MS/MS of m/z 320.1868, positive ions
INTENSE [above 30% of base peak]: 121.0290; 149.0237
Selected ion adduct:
[M+H]+
Give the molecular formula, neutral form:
C18H25NO4
Formula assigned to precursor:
C18H26NO4+
Major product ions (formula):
149.0237 C8H5O3+, 121.0290 C7H5O2+
Proposed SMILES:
C(=O)(NCC(CO)CC1CCCCC1)c1ccc2c(c1)OCO2
MS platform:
Bruker timsTOF Pro 2
Energy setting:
60 eV
